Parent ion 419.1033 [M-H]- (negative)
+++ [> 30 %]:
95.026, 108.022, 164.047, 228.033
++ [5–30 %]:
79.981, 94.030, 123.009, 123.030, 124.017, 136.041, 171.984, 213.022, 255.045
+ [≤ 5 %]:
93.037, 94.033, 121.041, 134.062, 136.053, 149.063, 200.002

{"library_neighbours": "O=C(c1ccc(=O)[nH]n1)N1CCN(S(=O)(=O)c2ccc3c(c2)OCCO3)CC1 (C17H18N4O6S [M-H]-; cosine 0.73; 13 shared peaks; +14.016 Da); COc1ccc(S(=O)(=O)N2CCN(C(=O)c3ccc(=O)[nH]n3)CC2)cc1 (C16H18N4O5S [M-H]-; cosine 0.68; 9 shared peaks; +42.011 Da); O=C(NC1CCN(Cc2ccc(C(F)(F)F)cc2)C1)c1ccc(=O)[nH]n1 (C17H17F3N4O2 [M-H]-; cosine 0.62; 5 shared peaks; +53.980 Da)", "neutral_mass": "420.1104", "candidate_formulas": "C18H20N4O6S (+0.5 ppm), C13H23F2N2O9P (-0.8 ppm), C14H23ClF2N2O8 (-1.2 ppm), C11H23ClF5N4O3P (-2.5 ppm), C19H13F5N6 (-3.8 ppm); 235 CHNOPSFCl formulas within 10 ppm", "formula": "C18H20N4O6S", "smiles": "O1CCCOc2ccc(S(=O)(=O)N3CCN(C(=O)c4ccc(=O)[nH]n4)CC3)cc21", "instrument": "Bruker timsTOF Pro 2", "collision_energy": "60 eV", "ccs": "184.9"}
